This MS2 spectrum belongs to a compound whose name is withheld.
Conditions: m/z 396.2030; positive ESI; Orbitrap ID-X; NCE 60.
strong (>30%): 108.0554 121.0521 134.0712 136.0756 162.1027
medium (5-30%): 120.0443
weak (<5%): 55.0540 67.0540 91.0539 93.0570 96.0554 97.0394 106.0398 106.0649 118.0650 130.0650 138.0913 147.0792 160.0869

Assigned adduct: [M+H]+. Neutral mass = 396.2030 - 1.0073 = 395.1957 Da.
Note: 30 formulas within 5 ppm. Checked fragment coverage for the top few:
C21H25N5O3 0.0 ppm, 100%
C16H26ClN9O +2.1 ppm, 100%
C15H26N9O2P +2.6 ppm, 100%
Coverage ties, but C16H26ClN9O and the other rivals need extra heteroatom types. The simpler C21H25N5O3 is right (0.0 ppm; RDBE 12).
Taking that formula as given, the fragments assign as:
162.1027 C9H12N3+, loss of C12H14N2O3
136.0756 C8H10NO+, loss of C13H16N4O2
134.0712 C7H8N3+, loss of C14H18N2O3
121.0521 C7H7NO+, loss of C14H19N4O2
108.0554 C5H6N3+, loss of C16H20N2O3
Proposed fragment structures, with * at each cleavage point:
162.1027 *C1CCCN(c2ncccn2)C1
136.0756 *CN(*)c1ccccc1OC
121.0521 *N(*)c1ccccc1OC
The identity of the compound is c1cccc(N2CC(C(=O)NC3CCCN(c4ncccn4)C3)CC2=O)c1OC, formula C21H25N5O3.
